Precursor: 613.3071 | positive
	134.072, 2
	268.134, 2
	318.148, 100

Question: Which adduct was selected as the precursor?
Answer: [2M+Na]+
Question: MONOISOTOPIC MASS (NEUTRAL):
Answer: 295.1584
Question: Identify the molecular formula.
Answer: C16H22FNO3
Question: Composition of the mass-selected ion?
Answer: C32H44F2N2NaO6+
Question: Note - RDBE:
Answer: 6
Question: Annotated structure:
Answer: COC1CCCC1NC(=O)C(C)(OC)c1ccccc1F
Question: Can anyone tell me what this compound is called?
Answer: 2-(2-fluorophenyl)-2-methoxy-N-(2-methoxycyclopentyl)propanamide
Question: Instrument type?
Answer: Bruker timsTOF Pro 2
Question: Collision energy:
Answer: 20/40/60 eV combined
Question: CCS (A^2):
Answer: 233.1
